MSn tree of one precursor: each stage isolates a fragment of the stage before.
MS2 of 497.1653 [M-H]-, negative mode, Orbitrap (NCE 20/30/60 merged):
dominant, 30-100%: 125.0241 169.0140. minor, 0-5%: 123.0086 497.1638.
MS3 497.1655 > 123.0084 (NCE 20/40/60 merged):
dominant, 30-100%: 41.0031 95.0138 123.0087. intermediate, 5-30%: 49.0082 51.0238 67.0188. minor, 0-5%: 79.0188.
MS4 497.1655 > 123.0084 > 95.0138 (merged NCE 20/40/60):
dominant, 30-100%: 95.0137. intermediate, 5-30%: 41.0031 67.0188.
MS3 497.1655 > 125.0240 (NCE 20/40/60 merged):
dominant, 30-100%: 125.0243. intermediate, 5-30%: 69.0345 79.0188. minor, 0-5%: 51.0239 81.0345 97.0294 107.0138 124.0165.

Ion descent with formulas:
C23H29O12- -(C17H26O9)-> C6H3O3- -(CO)-> C5H3O2-
C23H29O12- -(C17H24O9)-> C6H5O3-
Formula: C23H30O12
Identify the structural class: Lipids and lipid-like molecules > Saccharolipids
State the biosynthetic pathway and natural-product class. Shikimates and Phenylpropanoids / Phenolic acids (C6-C1)
Putative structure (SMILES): CC(C)(O)C1CC=C(C(=O)OCC2OC(Oc3c(O)cc(C(=O)O)cc3O)C(O)C(O)C2O)CC1
Most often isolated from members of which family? Myrtaceae
